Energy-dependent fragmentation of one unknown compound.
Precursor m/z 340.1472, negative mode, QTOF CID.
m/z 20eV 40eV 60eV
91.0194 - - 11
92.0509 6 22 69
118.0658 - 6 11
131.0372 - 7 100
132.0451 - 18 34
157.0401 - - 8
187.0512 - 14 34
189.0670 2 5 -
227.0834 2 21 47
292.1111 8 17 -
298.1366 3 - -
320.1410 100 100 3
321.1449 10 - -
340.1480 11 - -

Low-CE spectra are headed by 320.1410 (C19H18N3O2-); high-CE spectra are headed by 131.0372 (C8H5NO-).
1. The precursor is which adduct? [M-H]-
2. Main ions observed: 320.1410 C19H18N3O2-, 292.1111 C17H14N3O2-, 227.0834 C13H11N2O2-, 187.0512 C10H7N2O2-, 132.0451 C8H6NO-, 131.0372 C8H5NO-, 118.0658 C8H8N-, 92.0509 C6H6N-
3. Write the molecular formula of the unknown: C19H20FN3O2
4. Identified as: N-{2-fluoro-5-[3-(phenylamino)pyrrolidine-1-carbonyl]phenyl}acetamide
5. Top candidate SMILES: CC(=O)Nc1cc(C(=O)N2CCC(Nc3ccccc3)C2)ccc1F
